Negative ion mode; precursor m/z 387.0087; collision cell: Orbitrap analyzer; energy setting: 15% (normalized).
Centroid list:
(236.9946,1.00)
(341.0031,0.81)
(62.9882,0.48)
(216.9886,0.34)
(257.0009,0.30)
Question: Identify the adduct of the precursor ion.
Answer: [M+HCOO]-
Question: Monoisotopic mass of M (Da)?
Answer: 342.0114
Question: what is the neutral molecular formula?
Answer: C8H5F11O2
Question: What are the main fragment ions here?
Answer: 341.0031 C8H4F11O2-; 257.0009 C7H2F9-; 236.9946 C7HF8-
Question: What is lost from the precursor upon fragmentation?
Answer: CH2O2 (formic acid from the adduct) to 341.0031
Question: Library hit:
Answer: 2H,2H,3H,3H-Perfluorooctanoic acid
Question: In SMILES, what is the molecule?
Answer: O=C(O)CCC(F)(F)C(F)(F)C(F)(F)C(F)(F)C(F)(F)F
